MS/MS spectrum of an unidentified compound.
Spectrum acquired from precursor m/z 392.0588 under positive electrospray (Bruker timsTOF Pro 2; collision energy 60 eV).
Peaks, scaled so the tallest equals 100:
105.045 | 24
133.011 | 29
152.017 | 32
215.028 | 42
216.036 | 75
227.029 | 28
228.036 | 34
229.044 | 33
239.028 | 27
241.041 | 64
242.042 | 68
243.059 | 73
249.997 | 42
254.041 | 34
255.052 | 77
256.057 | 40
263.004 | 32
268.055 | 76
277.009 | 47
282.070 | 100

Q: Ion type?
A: [M+H]+
Q: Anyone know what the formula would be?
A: C16H14ClN5O3S
Q: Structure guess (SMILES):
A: O=C(O)Cn1cc(C=C(Cl)c2nc3sc4c(c3c(=O)[nH]2)CCCC4)nn1
